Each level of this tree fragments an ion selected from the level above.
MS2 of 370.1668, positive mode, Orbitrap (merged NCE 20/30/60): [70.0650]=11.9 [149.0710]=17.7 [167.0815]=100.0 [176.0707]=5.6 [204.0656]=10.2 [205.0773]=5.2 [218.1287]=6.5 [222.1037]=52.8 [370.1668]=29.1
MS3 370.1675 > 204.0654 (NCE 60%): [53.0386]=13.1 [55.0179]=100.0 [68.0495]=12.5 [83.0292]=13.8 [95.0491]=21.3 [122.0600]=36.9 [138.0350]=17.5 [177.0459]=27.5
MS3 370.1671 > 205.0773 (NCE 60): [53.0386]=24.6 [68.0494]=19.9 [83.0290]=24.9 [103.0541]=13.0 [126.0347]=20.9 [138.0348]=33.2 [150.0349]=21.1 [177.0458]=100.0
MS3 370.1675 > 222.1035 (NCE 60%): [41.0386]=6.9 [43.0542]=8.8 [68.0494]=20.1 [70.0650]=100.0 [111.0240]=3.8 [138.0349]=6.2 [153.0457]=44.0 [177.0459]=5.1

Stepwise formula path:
C19H21FN5O2+ -(C8H11N3O)-> C11H10FN2O+
C19H21FN5O2+ -(C8H8N2O)-> C11H13FN3O+
Adduct: [M+H]+
Formula: C19H20FN5O2
Smiles: O=C(c1n[nH]c2c1CCCC2)N1CCC(Nc2nc3c(F)cccc3o2)C1
